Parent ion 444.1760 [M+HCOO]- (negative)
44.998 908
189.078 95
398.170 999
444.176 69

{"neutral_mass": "399.1770", "candidate_formulas": "C12H24F3N9OS (+0.3 ppm), C19H24F3N3O3 (+2.1 ppm), C17H26F5N3S (+2.6 ppm), C16H31ClFN3O3S (+4.8 ppm); 49 CHNOPSFCl formulas within 5 ppm", "formula": "C19H24F3N3O3", "fragments": "398.170 C19H23F3N3O3-", "neutral_losses": "CH2O2 (formic acid from the adduct) to 398.170", "groups": "amide, benzene ring, piperidine, trifluoromethyl", "smiles": "C(F)(F)(F)c1ccc(C(=O)N2CCC(C(=O)N(CC(N)=O)C(C)C)CC2)cc1", "instrument": "Orbitrap ID-X", "collision_energy": "NCE 15%"}
